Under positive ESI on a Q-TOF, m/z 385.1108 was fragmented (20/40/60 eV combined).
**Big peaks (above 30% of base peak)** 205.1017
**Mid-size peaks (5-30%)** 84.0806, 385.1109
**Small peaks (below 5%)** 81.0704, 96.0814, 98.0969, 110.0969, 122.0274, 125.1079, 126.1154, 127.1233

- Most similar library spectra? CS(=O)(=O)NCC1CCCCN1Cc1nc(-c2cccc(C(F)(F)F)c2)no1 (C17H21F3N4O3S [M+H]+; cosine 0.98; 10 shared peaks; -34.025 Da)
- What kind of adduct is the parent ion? [M+H]+
- What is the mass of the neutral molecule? 384.1023
- Formulas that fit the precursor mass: C19H14F2N4O3 (+0.3 ppm), C23H17N2O2P (+2.0 ppm), C16H21ClN4O3S (+3.2 ppm), C10H22ClN8O2PS (+5.9 ppm), C15H26Cl2F4S (-8.6 ppm); 162 CHNOPSFCl formulas within 10 ppm
- Candidate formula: C16H21ClN4O3S
- Formula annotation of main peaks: 127.1233 C7H15N2+, 84.0806 C5H10N+
- What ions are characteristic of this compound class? 84.0806 = tetrahydropyridinium (piperidine type)
- Propose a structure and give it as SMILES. CS(=O)(=O)NCC1CCCCN1Cc1nc(-c2ccc(Cl)cc2)no1
